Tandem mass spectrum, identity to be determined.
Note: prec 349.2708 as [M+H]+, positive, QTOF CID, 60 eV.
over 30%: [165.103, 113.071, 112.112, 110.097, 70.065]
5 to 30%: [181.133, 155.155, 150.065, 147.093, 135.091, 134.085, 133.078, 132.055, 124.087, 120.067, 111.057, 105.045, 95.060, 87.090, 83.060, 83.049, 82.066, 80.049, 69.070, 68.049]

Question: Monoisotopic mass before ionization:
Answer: 348.2638
Question: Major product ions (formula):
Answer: 165.103 C9H13N2O+, 110.097 C7H12N+, 70.065 C4H8N+
Question: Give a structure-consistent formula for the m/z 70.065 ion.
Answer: C4H8N+
Question: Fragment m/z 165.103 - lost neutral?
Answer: C9H20N4
Question: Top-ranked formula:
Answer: C18H32N6O
Question: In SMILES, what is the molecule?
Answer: CN(C)C(CNC(=O)NC1CCN(C2CCCC2)C1)c1cnn(C)c1
